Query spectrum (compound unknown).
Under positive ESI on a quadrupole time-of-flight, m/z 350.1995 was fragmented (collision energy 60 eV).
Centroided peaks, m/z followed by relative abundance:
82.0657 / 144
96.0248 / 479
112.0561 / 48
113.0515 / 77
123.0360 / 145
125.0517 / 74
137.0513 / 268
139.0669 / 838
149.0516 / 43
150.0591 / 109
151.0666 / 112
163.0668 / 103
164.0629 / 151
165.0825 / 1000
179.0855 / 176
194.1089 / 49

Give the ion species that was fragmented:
[M+H]+
What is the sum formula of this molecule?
C17H24FN5O2
Output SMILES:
NC(=O)C1CCCN(C(=O)CN2CCN(c3ccc(F)cn3)CC2)C1
